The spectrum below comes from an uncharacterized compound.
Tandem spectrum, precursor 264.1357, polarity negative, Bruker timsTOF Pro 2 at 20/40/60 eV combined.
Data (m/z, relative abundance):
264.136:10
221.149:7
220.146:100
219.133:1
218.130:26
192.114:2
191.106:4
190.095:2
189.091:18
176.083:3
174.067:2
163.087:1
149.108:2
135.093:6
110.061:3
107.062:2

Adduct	[M-H]-
Neutral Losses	CO2 (carbon dioxide) to 220.146; CH2O2 (formic acid (or H2O + CO)) to 218.130
Formula	C13H19N3O3
Smiles	CCN(CC(=O)O)C(=O)c1cnc(C)nc1C(C)C
Name	2-{N-ethyl-1-[2-methyl-4-(propan-2-yl)pyrimidin-5-yl]formamido}acetic acid
